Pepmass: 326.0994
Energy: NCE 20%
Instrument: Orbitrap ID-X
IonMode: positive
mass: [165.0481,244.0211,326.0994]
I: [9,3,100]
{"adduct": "[M+H]+", "formula": "C14H19N3O2S2", "fragments": "244.0211 C8H10N3O2S2+, 165.0481 C8H9N2S+", "smiles": "n1ccc(-c2csc(S(=O)(=O)NC3CCCCC3)c2)n1C", "name": "N-CYCLOHEXYL-4-(1-METHYL-1H-PYRAZOL-5-YL)THIOPHENE-2-SULFONAMIDE"}
